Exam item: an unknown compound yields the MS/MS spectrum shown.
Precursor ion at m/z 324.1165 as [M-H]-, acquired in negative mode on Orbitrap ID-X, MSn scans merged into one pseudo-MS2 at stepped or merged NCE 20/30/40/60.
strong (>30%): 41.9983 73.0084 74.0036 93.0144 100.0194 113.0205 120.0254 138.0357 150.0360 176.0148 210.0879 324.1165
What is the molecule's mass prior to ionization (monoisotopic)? 325.1238
Molecular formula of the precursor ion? C15H16F2N3O3-
What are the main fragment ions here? 210.0879 C9H12N3O3-; 176.0148 C9H3FNO2-; 150.0360 C8H5FNO-; 93.0144 C6H2F-; 73.0084 C6H-
What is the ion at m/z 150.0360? C8H5FNO-
Determine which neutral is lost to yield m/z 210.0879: C6H4F2
Which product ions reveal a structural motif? 41.9983 = cyanate
What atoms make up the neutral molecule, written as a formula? C15H17F2N3O3
Total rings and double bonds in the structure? 8
What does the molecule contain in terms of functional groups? amide; lactam; benzene ring; piperazine; aryl fluoride
Top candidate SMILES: CC1CN(C(=O)CNC(=O)c2ccc(F)cc2F)CC(=O)N1C
Give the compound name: N-[2-(3,4-dimethyl-5-oxopiperazin-1-yl)-2-oxoethyl]-2,4-difluorobenzamide
